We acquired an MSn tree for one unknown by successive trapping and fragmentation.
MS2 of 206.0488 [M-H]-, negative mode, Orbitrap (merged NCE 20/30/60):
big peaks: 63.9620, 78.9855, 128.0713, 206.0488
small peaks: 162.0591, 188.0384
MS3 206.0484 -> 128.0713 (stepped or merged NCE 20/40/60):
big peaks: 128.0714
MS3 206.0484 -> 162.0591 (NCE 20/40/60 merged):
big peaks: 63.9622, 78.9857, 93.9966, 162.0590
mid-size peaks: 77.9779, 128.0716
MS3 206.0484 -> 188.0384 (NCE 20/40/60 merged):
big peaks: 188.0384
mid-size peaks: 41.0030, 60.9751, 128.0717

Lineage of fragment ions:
C7H12NO4S- -(CH2O2S)-> C6H10NO2-
C7H12NO4S- -(CO2)-> C6H12NO2S-
C7H12NO4S- -(H2O)-> C7H10NO3S-
Q: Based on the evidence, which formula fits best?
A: C7H13NO4S
Q: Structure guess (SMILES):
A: N1(S(C)(=O)=O)CCCCC1C(=O)O
